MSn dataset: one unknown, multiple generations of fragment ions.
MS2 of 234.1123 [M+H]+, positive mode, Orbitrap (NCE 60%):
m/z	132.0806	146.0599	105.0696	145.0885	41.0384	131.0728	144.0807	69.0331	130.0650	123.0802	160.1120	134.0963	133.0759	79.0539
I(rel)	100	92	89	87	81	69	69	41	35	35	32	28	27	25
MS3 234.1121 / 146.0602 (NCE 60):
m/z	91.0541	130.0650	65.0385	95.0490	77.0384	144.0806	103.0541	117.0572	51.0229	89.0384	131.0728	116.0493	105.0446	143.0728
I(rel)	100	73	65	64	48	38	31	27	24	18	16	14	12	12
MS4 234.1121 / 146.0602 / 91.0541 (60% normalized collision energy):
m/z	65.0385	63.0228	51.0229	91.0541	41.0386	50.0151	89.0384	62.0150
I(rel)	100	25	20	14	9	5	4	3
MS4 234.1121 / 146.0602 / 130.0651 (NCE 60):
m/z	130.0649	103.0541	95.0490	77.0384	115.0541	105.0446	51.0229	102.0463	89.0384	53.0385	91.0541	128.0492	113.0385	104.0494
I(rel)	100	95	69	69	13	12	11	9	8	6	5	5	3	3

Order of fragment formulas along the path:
C13H16NO3+, minus C4H8O2 gives C9H8NO+, minus C2HNO gives C7H7+
C13H16NO3+, minus C4H8O2 gives C9H8NO+, minus O gives C9H8N+
{"formula": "C13H15NO3", "smiles": "Cc1ccc(N2CCC(C(=O)O)C2=O)cc1C"}
